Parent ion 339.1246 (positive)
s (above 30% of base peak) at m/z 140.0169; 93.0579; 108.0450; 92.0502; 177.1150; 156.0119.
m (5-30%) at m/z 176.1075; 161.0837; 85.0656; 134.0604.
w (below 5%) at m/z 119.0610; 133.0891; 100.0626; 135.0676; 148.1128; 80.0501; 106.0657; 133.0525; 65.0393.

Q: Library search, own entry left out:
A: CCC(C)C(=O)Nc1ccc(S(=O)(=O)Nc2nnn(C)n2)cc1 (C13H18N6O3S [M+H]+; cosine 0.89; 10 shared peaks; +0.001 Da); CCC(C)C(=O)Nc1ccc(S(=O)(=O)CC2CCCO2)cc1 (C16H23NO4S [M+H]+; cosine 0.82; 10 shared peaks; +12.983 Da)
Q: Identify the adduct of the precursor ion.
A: [M+H]+
Q: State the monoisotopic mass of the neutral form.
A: 338.1161
Q: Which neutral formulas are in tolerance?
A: C12H22F4O4S (-0.5 ppm), C13H16ClFN8 (+0.8 ppm), C13H18N6O3S (+3.6 ppm), C13H18F4N4S (-4.5 ppm), C9H22F3N4O2PS (+5.9 ppm); 74 CHNOPSFCl formulas within 10 ppm
Q: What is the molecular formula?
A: C13H18N6O3S
Q: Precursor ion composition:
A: C13H19N6O3S+
Q: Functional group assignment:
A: amide; sulfonamide; benzene ring
Q: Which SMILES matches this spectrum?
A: N(c1nnn(C)n1)S(=O)(=O)c1ccc(NC(=O)CC(C)C)cc1
Q: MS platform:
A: Bruker timsTOF Pro 2
Q: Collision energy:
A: 40 eV
Q: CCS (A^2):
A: 187.9
